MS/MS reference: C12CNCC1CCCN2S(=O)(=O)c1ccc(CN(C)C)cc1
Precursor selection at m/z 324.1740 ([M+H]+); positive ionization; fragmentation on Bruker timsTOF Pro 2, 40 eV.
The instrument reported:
84.0809 12 C5H10N+
91.0548 77 C7H7+
94.0655 14 C6H8N+
95.0604 16 C5H7N2+
95.0734 16 C6H9N+
96.0813 54 C6H10N+
110.0965 18 C7H12N+
123.0925 100 C7H11N2+
125.1083 22 C7H13N2+
134.0963 16 C9H12N+
186.1278 20
Ion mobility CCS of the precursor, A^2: 181.2
